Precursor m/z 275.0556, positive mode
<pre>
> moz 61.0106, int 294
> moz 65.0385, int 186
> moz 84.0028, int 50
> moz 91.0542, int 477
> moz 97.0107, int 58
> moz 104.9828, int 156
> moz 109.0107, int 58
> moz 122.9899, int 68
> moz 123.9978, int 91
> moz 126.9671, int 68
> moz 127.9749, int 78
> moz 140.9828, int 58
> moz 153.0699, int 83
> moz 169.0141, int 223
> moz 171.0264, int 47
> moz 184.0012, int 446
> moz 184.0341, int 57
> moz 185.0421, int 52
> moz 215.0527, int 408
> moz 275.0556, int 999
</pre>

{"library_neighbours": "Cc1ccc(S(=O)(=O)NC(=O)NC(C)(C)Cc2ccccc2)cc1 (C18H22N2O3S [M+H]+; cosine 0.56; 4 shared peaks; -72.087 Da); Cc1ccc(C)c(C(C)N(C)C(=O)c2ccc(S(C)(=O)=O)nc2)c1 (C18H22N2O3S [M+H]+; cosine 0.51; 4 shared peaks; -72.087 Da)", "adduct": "[M+H]+", "neutral_mass": "274.0486", "formula": "C15H14OS2", "fragments": "215.0527 C13H11OS+, 184.0012 C8H8OS2+, 91.0542 C7H7+", "diagnostic_ions": "91.0542 = benzyl/tropylium", "smiles": "O=C1C(=Cc2ccccc2)CCC1=C1SCCS1", "instrument": "Orbitrap ID-X, MSn scans merged into one pseudo-MS2", "collision_energy": "merged NCE 20/40/45/60"}
